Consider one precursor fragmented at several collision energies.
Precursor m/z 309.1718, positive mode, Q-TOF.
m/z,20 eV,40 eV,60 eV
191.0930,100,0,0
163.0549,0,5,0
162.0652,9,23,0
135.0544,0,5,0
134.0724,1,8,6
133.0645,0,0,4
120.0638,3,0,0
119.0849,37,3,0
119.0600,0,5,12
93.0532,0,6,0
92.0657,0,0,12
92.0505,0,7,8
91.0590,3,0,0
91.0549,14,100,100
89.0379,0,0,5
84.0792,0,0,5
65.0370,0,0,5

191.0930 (C9H11N4O+) is most intense at low collision energy but is overtaken by 91.0549 (C7H7+) at high collision energy.
Question: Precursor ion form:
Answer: [M+H]+
Question: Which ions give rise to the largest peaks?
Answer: 191.0930 C9H11N4O+, 162.0652 C8H8N3O+, 119.0849 C9H11+, 91.0549 C7H7+
Question: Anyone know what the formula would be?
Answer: C18H20N4O
Question: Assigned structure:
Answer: CCC(NCc1nc(-c2cc(C)ccn2)no1)c1ccccc1
